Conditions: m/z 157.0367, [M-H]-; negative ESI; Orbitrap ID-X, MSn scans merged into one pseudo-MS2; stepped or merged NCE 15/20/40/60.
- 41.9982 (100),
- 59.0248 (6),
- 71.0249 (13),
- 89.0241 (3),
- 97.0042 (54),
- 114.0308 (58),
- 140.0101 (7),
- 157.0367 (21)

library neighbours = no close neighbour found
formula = C4H6N4O3
precursor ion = C4H5N4O3-
fragments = 114.0308 C3H4N3O2-, 97.0042 C3HN2O2-, 41.9982 CNO-
neutral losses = CHNO (isocyanic acid) to 114.0308
np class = Alkaloids / Pseudoalkaloids
groups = imide, urea
smiles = NC(=O)NC1NC(=O)NC1=O
name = allantoin
reported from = Aristolochia mollissima, Aristolochia kaempferi, Solanum lycopersicum and others
